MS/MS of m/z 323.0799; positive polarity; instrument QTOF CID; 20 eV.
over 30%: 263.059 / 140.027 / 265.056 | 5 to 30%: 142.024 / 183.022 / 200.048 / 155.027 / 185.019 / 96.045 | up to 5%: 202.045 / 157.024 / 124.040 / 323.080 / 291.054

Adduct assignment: [M+H]+. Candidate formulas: C15H15ClN2O4 (+1.8 ppm), C8H9F3N8O3 (-7.3 ppm), C10H21ClF2N2OS2 (-8.0 ppm); 86 CHNOPSFCl formulas within 10 ppm. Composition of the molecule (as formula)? C15H15ClN2O4. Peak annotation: 263.059 C13H12ClN2O2+; 200.048 C9H11ClNO2+; 183.022 C9H8ClO2+; 155.027 C8H8ClO+; 140.027 C7H7ClN+. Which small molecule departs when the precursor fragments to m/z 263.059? C2H4O2. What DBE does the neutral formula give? 9. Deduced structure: COC(=O)C(NC(=O)Cc1cc(C)on1)c1ccccc1Cl.
